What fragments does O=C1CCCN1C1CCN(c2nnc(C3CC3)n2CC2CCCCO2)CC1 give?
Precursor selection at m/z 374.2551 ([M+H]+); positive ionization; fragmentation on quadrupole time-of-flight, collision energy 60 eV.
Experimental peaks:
261.172 34
235.156 88
191.130 692
189.113 125
163.099 518
152.107 89
151.098 64
139.098 64
137.083 999
135.067 94
124.076 272
108.056 41
99.081 55
96.081 57
81.071 213
79.055 96
